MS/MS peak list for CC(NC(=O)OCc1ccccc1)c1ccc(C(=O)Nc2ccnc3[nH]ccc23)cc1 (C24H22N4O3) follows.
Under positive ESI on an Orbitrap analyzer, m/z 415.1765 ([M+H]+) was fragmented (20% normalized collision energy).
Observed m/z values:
<peaks>
91.054 = 28
192.065 = 5
225.102 = 4
264.113 = 5
354.160 = 10
371.186 = 12
415.176 = 100
</peaks>
